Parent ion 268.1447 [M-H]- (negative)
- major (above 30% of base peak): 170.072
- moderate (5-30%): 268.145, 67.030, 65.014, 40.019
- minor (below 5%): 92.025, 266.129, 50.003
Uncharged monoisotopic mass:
269.1528
MolecularFormula:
C16H19N3O
Groups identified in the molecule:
alcohol, benzene ring, pyrimidine
Output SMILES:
OC1CCCCC1Nc1ccnc(-c2ccccc2)n1
MS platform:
Orbitrap ID-X, MSn scans merged into one pseudo-MS2
Energy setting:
stepped or merged NCE 20/40/45/60
